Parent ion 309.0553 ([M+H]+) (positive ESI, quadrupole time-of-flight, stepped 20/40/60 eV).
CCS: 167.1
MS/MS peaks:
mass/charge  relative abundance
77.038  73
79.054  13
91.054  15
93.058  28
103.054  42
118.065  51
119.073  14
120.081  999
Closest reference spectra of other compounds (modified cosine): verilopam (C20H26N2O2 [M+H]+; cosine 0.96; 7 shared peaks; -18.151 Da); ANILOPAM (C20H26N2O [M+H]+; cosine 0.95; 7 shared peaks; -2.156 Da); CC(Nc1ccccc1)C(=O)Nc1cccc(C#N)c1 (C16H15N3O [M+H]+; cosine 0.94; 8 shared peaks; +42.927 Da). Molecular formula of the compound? C15H14Cl2N2O. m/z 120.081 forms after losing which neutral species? C7H5Cl2NO. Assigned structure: CC(Nc1ccccc1)C(=O)Nc1ccc(Cl)cc1Cl.
